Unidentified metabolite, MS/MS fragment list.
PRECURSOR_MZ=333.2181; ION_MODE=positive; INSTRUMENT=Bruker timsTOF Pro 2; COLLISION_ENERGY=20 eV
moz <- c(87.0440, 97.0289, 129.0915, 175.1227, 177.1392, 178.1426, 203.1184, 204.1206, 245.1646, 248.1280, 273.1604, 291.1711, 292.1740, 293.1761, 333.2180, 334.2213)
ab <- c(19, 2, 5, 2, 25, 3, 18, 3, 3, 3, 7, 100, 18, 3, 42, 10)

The [M+H]+ assignment implies a neutral mass of 333.2181 - 1.0073 = 332.2108 Da.
Mass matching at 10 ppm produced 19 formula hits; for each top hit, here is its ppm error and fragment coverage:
C12H28N8OS +0.4 ppm, 56%
C19H28N2O3 +2.5 ppm, 79%
C17H30F2N2S +3.2 ppm, 58%
C9H26F2N8O3 +3.7 ppm, 72%
Result: C19H28N2O3 explains the most MS/MS signal at +2.5 ppm, RDBE 7.
Peak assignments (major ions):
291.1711 C16H23N2O3+, loss of propene (C3H6)
273.1604 C16H21N2O2+, loss of C3H8O
203.1184 C12H15N2O+, loss of C7H14O2
177.1392 C11H17N2+, loss of C8H12O3
87.0440 C4H7O2+, loss of C15H22N2O
Each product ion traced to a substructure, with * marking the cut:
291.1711 *OC1(C(=O)N2CCN(c3cccc(C)c3)CC2)CCOC1
273.1604 *C1(C(=O)N2CCN(c3cccc(C)c3)CC2)CCOC1
203.1184 *C(=O)N1CCN(c2cccc(C)c2)CC1
177.1392 *N1CCN(c2cccc(C)c2)CC1
The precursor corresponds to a C19H28N2O3 species with structure Cc1cccc(N2CCN(C(=O)C3(OC(C)C)CCOC3)CC2)c1.
